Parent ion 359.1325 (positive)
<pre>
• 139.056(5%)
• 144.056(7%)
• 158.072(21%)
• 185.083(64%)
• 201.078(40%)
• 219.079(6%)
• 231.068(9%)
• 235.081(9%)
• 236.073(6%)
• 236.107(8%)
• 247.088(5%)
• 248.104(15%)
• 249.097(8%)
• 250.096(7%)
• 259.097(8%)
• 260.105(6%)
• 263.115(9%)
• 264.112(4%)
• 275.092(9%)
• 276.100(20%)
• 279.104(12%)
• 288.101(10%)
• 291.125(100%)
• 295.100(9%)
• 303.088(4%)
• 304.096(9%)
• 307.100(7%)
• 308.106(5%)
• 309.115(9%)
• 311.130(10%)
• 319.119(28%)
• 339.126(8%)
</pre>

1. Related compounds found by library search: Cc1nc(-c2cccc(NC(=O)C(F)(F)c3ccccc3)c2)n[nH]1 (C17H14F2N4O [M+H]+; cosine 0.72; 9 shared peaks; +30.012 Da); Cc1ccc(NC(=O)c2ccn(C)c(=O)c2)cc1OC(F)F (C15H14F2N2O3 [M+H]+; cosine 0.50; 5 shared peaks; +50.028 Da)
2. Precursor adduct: [M+H]+
3. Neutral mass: 358.1241
4. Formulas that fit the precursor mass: C18H16F2N4O2 (+3.0 ppm), C11H24FN4O4PS (+3.4 ppm), C23H19ClN2 (+4.3 ppm), C10H24ClN6O4P (-9.2 ppm); 91 CHNOPSFCl formulas within 10 ppm
5. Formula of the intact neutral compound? C18H16F2N4O2
6. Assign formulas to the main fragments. 319.119 C18H15N4O2+, 291.125 C17H15N4O+, 201.078 C10H9N4O+, 185.083 C10H9N4+, 158.072 C9H8N3+
7. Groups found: amide; methoxy; benzene ring
8. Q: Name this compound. 2,2-difluoro-2-(4-methoxyphenyl)-N-[3-(5-methyl-1H-1,2,4-triazol-3-yl)phenyl]acetamide
9. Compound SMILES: COc1ccc(C(F)(F)C(=O)Nc2cccc(-c3n[nH]c(C)n3)c2)cc1
10. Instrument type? Bruker timsTOF Pro 2
11. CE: 40 eV
12. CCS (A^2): 195.9
